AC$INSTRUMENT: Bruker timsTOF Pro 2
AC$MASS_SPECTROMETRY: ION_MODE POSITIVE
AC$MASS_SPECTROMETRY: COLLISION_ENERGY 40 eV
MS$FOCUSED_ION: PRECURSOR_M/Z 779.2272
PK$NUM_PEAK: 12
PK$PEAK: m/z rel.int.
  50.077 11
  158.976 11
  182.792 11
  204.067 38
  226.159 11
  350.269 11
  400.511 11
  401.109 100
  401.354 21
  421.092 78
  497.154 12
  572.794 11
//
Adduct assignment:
[2M+Na]+
Neutral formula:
C19H17F3N2O3
